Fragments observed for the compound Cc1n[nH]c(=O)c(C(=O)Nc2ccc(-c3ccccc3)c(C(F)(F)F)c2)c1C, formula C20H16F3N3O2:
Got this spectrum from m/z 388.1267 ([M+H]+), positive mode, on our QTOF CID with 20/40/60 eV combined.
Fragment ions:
data = [(77.0387,4,"C6H5+"),(95.0498,14),(123.0560,3),(151.0509,100,"C7H7N2O2+"),(201.0517,4),(370.1168,24,"C20H15F3N3O+"),(388.1277,13,"C20H17F3N3O2+")]
